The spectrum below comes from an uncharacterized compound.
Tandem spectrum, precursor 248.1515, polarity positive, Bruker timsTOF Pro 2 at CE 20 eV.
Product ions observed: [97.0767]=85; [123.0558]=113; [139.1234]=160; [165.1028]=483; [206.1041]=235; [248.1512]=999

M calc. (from [M+H]+): 248.1515 - 1.0073 = 247.1442 Da
Mass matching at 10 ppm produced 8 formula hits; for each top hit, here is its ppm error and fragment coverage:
C10H22N3O2P -3.0 ppm, 45%
C12H17N5O +3.7 ppm, 100%
C11H22ClN3O -3.7 ppm, 45%
Looks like C12H17N5O is the answer: fragments fit, +3.7 ppm, RDBE 7.
Explained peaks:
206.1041 C9H12N5O+, loss of propene (C3H6)
165.1028 C9H13N2O+, loss of C3H5N3
139.1234 C8H15N2+, loss of C4H3N3O
123.0558 C6H7N2O+, loss of C6H11N3
97.0767 C5H9N2+, loss of C7H9N3O
Substructures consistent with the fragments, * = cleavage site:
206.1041 *n1nc(C)c(C(=O)Nc2cn[nH]c2)c1C
165.1028 *C(=O)c1c(C)nn(CCC)c1C
139.1234 *c1c(C)nn(CCC)c1C
123.0558 *C(=O)c1c(C)nn(*)c1C
Best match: CCCn1nc(C)c(C(=O)Nc2cn[nH]c2)c1C [C12H17N5O]
